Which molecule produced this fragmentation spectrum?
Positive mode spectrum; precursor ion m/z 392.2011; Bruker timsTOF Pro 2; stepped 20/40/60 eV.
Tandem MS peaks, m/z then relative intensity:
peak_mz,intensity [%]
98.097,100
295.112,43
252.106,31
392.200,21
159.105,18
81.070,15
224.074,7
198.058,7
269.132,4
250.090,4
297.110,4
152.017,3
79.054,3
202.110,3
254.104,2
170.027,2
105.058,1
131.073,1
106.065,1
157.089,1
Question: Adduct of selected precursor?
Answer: [M+H]+
Question: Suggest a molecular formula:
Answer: C20H29N3O3S
Question: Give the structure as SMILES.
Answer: CCS(=O)(=O)c1ccc(N2CCC(NC(=O)NC34CCCC3C4)CC2)cc1
